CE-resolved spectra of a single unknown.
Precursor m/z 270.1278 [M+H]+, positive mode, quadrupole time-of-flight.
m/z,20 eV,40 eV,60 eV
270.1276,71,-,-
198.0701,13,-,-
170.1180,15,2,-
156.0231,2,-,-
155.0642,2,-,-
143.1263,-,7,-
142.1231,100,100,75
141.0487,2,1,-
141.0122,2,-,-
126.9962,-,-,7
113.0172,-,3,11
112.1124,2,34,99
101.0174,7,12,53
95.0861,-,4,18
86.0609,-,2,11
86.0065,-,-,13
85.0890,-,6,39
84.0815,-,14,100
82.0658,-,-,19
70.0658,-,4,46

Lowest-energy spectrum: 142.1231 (C8H16NO+) on top. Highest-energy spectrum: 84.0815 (C5H10N+) on top.
1. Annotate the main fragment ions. 198.0701 C8H12N3OS+; 170.1180 C9H16NO2+; 142.1231 C8H16NO+; 113.0172 C4H5N2S+; 112.1124 C7H14N+; 101.0174 C3H5N2S+; 95.0861 C7H11+; 86.0609 C4H8NO+
2. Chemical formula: C12H19N3O2S
3. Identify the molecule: N-(1,3-thiazol-2-yl)-2-(2,2,6-trimethylmorpholin-4-yl)acetamide
4. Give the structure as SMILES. CC1CN(CC(=O)Nc2nccs2)CC(C)(C)O1
